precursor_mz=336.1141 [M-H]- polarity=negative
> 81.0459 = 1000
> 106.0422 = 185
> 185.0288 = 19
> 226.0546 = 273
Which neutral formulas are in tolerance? C14H16F5N3O (+0.1 ppm), C14H19N5O3S (+1.5 ppm), C11H21Cl2N7O (+8.6 ppm), C12H18F3N5OS (+8.8 ppm), C14H24FNO3S2 (+9.5 ppm); 62 CHNOPSFCl formulas within 10 ppm. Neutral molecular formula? C14H19N5O3S. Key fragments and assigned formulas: 226.0546 C10H12NO3S-; 106.0422 C5H4N3-. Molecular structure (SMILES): CCOc1ccc(S(=O)(=O)NC(C)c2nnnn2C2CC2)cc1. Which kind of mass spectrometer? Bruker timsTOF Pro 2. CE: 40 eV. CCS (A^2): 179.5.
